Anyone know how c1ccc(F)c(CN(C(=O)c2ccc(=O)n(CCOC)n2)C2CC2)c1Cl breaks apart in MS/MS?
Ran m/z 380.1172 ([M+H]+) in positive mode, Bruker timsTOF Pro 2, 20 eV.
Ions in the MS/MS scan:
ProductMz | 143.006 | 151.050 | 181.061 | 183.037 | 206.093 | 348.091 | 380.117
int | 100 | 5 | 46 | 9 | 55 | 20 | 25
assignment | C7H5ClF+ | C7H7N2O2+ | C8H9N2O3+ | C10H9ClF+ | C10H12N3O2+ | C17H16ClFN3O2+ | C18H20ClFN3O3+
